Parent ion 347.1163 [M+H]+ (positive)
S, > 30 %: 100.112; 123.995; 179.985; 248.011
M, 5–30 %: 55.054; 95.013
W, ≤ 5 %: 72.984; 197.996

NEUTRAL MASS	346.1084
FORMULA	C18H19ClN2O3
FRAGMENTS	248.011 C12H7ClNO3+; 179.985 C8H3ClNO2+; 123.995 C6H3ClN+; 100.112 C6H14N+; 95.013 C5H3O2+
SMILES	CC1CCN(C(=O)c2cc(Cl)ccc2NC(=O)c2ccco2)CC1
INSTRUMENT	Orbitrap ID-X, MSn scans merged into one pseudo-MS2
COLLISION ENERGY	NCE 15/20/40/60 merged
